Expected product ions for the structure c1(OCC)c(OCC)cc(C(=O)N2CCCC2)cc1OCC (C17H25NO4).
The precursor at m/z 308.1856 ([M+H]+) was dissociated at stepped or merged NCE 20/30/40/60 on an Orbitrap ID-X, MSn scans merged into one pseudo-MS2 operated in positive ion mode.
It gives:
(51.0229 28) C4H3+
(55.0542 86) C4H7+
(56.0131 56) C2H2NO+
(79.0177 40) C5H3O+
(98.0598 44) C5H8NO+
(125.0232 11)
(143.0338 17)
(153.0181 100)
(181.0495 24)
(209.0809 67) C11H13O4+
(237.1121 28) C13H17O4+
(308.1853 38) C17H26NO4+
